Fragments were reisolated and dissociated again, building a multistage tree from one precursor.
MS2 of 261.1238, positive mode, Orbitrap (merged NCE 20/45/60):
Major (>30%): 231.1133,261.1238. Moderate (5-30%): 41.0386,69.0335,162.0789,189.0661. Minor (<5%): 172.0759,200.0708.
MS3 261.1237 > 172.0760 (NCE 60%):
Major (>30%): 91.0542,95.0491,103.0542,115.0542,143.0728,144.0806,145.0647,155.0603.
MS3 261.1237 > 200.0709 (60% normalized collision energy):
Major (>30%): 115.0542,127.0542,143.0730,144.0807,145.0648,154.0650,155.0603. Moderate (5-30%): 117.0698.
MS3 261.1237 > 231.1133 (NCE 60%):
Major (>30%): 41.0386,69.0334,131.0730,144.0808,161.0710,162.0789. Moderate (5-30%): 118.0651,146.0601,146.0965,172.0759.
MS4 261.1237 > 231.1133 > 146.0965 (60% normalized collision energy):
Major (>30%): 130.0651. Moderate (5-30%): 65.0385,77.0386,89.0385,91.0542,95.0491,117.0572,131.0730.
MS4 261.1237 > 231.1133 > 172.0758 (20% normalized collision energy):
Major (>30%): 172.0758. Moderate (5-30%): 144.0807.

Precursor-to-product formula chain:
C14H17N2O3+ -(C3H7NO2)-> C11H10NO+
C14H17N2O3+ -(C2H7NO)-> C12H10NO2+
C14H17N2O3+ -(CH2O)-> C13H15N2O2+ -(C3H3NO2)-> C10H12N+
C14H17N2O3+ -(CH2O)-> C13H15N2O2+ -(C2H5NO)-> C11H10NO+
What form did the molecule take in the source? [M+H]+. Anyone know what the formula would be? C14H16N2O3. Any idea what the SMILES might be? N1(C)Cc2c(NC(=O)C3(C)COC3)cccc2C1=O.
